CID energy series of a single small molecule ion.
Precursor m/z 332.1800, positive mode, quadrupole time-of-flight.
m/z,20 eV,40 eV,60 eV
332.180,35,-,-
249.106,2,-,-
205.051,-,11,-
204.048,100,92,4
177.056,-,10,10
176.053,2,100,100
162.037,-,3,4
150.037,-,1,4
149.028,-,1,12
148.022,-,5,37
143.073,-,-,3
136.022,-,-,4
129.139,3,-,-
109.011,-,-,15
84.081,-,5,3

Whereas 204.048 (C11H10NOS+) is the most intense fragment under gentle conditions, 176.053 (C10H10NS+) prevails under harsh ones.
adduct: [M+H]+
fragments: 204.048 C11H10NOS+, 176.053 C10H10NS+, 148.022 C8H6NS+
formula: C18H25N3OS
smiles: CN(C)C1CCN(C(=O)CCCc2nc3ccccc3s2)CC1
